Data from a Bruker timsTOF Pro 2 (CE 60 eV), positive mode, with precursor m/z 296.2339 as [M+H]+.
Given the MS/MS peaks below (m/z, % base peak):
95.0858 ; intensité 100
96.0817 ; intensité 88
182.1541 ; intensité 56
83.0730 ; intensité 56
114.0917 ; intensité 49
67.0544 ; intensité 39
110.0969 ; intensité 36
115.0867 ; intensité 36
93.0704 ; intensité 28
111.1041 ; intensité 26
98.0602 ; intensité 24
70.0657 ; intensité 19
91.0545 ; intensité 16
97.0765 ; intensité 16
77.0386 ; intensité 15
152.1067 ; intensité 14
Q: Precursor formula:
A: C16H30N3O2+
Q: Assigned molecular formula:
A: C16H29N3O2
Q: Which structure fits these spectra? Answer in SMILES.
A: CC(NC1CCN(C)C1=O)C1(N2CCOCC2)CCCC1
